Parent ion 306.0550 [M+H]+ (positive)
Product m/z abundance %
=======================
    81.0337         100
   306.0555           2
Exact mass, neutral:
305.0470
Formulas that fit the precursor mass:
C13H11N3O4S (+2.3 ppm), C16H10F3NS (-2.9 ppm), C10H9F6NO3 (-3.1 ppm), C15H9F2NO4 (-7.3 ppm); 61 CHNOPSFCl formulas within 10 ppm
Elemental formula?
C13H11N3O4S
Proposed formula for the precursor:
C13H12N3O4S+
Determine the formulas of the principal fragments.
81.0337 C5H5O+
Deduced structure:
O=C(O)CSc1nnc(-c2ccco2)n1Cc1ccco1
What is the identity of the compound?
2-{[5-(furan-2-yl)-4-[(furan-2-yl)methyl]-4H-1,2,4-triazol-3-yl]sulfanyl}acetic acid
Instrument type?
Bruker timsTOF Pro 2
Which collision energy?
stepped 20/40/60 eV
CCS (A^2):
161.9
